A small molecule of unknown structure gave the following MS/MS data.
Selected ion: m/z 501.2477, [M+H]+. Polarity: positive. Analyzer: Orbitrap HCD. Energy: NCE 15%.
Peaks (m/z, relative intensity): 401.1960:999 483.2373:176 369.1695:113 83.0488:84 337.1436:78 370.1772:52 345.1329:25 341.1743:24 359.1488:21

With [M+H]+ as the ion type, we get M = 501.2477 - 1.0073 = 500.2404.
We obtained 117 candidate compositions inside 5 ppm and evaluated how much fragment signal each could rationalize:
C22H43ClFN2O3PS -0.1 ppm, 97%
C20H40N2O10S +0.1 ppm, 97%
C22H37FN6O2S2 +0.2 ppm, 98%
C18H34F2N6O8 -0.4 ppm, 97%
C28H36O8 -1.2 ppm, 100%
Result: C28H36O8 (-1.2 ppm, RDBE 11). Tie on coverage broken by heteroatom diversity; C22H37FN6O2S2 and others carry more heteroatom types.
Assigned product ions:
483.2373 C28H35O7+, loss of water (H2O)
401.1960 C23H29O6+, loss of C5H8O2
370.1772 C22H26O5+, loss of C6H11O3
369.1695 C22H25O5+, loss of C6H12O3
337.1436 C21H21O4+, loss of C7H16O4
83.0488 C5H7O+, loss of C23H30O7
Match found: C28H36O8 / CC=C(C)C(=O)Oc1c(OC)c(OC)cc2c1-c1c(cc(OC)c(OC)c1OC)CC(C)(O)C(C)C2
